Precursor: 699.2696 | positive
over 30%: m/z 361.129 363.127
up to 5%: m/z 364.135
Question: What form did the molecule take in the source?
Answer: [2M+Na]+
Question: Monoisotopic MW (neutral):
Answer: 338.1397
Question: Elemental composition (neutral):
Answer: C17H23ClN2O3
Question: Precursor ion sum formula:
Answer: C34H46Cl2N4NaO6+
Question: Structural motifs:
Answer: amide; benzene ring; pyrrolidine; aryl chloride
Question: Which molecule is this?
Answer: 1-acetyl-N-[2-(5-chloro-2-ethoxyphenyl)ethyl]pyrrolidine-2-carboxamide
Question: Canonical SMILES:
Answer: CCOc1ccc(Cl)cc1CCNC(=O)C1CCCN1C(C)=O
Question: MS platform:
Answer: Bruker timsTOF Pro 2
Question: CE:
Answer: 60 eV
Question: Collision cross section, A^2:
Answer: 255.4
